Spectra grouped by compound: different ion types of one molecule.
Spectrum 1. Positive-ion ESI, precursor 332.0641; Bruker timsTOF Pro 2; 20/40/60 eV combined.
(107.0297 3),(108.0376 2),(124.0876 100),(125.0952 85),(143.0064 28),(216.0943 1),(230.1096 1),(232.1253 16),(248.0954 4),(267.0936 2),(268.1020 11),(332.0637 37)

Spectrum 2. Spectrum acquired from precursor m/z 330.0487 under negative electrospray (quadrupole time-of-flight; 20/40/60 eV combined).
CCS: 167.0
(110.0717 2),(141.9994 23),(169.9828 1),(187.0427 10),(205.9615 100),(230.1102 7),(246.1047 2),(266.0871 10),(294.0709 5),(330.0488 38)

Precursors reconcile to 331.0568 from 332.0641 as [M+H]+, 331.0560 from 330.0487 as [M-H]-.
Neutral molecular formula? C13H15ClFN3O2S
Can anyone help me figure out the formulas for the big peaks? from the [M+H]+ precursor, 143.0064 C7H5ClF+
Can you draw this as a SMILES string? CCc1nnc(CS(=O)(=O)Cc2ccc(F)cc2Cl)n1C
